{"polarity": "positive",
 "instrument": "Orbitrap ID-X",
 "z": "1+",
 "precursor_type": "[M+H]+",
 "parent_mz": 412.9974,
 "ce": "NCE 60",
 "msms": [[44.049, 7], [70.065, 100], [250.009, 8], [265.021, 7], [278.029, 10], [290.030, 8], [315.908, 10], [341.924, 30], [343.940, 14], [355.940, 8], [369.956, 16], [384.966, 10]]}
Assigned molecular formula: C15H18Br2N4. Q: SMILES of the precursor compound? Cc1c(Br)c(Br)c2c3c1nc(N1CCNCC1)n3CCC2.
